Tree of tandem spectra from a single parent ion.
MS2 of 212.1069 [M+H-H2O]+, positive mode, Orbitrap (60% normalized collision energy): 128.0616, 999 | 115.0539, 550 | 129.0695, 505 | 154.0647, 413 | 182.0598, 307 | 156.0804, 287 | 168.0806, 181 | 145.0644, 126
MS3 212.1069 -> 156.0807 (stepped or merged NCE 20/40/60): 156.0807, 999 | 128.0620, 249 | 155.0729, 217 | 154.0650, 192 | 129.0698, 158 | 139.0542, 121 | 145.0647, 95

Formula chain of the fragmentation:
C14H14NO+ -(C3H4O)-> C11H10N+
1. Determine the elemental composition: C14H15NO2
2. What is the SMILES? CCn1cc(-c2ccccc2)c(C(=O)O)c1C
